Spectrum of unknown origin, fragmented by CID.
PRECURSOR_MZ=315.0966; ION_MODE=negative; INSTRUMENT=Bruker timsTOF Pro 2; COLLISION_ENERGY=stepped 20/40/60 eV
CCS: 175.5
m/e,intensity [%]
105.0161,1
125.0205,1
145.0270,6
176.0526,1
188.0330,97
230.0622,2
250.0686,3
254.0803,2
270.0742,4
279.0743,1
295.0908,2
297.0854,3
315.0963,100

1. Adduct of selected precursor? [M-H]-
2. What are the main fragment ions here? 270.0742 C13H11F3NO2-, 188.0330 C8H5F3NO-, 145.0270 C7H4F3-
3. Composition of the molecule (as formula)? C14H15F3N2O3
4. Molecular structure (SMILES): NC(=O)C1(O)CCN(C(=O)c2ccc(F)c(C(F)F)c2)CC1
